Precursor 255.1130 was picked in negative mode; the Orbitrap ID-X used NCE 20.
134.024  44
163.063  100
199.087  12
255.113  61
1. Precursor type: [M-H]-
2. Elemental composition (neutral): C15H16N2O2
3. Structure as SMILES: CCC(=O)Nc1cccc(OCc2cccnc2)c1
